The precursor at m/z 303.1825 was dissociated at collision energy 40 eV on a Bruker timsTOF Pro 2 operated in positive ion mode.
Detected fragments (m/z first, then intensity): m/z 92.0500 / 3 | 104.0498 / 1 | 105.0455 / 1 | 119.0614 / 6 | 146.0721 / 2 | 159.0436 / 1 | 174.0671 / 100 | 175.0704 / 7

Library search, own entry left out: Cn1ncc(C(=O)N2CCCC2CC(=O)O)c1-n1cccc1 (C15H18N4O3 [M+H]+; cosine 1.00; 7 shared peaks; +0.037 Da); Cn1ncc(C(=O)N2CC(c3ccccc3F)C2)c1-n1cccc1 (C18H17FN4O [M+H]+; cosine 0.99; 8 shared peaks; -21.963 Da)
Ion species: [M+H]+
Elemental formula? C16H22N4O2
Which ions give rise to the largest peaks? 174.0671 C9H8N3O+
Which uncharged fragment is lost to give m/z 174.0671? C7H15NO
Equivalents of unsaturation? 8
SMILES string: COCC1CCCN(C(=O)c2cnn(C)c2-n2cccc2)C1
